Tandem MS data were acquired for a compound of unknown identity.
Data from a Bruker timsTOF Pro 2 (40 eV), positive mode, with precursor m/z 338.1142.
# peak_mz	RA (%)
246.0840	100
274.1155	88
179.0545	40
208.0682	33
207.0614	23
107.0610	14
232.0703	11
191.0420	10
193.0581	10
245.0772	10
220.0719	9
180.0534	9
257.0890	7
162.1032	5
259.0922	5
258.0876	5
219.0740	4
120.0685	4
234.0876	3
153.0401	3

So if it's [M+H]+, the molecule itself is 338.1142 - 1.0073 = 337.1069 Da.
Of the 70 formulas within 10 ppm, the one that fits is C16H17F2N3OS (+2.6 ppm, RDBE 9).
Reading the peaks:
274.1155 C15H14F2N3+, loss of CH4OS
257.0890 C15H11F2N2+, loss of CH7NOS
246.0840 C13H10F2N3+, loss of C3H8OS
208.0682 C10H8F2N3+, loss of C6H10OS
193.0581 C10H7F2N2+, loss of C6H11NOS
191.0420 C10H5F2N2+, loss of C6H13NOS
Structural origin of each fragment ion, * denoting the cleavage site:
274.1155 *C1(CNc2ccc(-c3c(F)cccc3F)nn2)CCC1
208.0682 *Nc1ccc(-c2c(F)cccc2F)nn1
193.0581 *c1ccc(-c2c(F)cccc2F)nn1
191.0420 *c1ccc(-c2c(F)cccc2F)nn1
Our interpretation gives 6-(2,6-difluorophenyl)-N-[(1-methanesulfinylcyclobutyl)methyl]pyridazin-3-amine (C16H17F2N3OS): CS(=O)C1(CNc2ccc(-c3c(F)cccc3F)nn2)CCC1
